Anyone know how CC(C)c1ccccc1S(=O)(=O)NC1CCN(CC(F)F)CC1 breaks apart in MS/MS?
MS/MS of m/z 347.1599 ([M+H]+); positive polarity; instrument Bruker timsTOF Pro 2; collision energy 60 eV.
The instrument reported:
74.0406 , 0.067 C3H5FN+; 82.0652 , 0.187 C5H8N+; 83.0736 , 0.046 C5H9N+; 91.0547 , 0.237 C7H7+; 92.0311 , 0.561 C3H4F2N+; 94.0465 , 0.359 C3H6F2N+; 96.0812 , 0.110 C6H10N+; 106.0466 , 0.051 C4H6F2N+; 120.0626 , 1.000 C5H8F2N+; 128.0873 , 0.036 C7H11FN+; 133.0699 , 0.034; 135.0275 , 0.045; 146.0789 , 0.053 C7H10F2N+; 147.0266 , 0.146; 148.0350 , 0.070; 148.0940 , 0.690 C7H12F2N+
CCS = 176.2
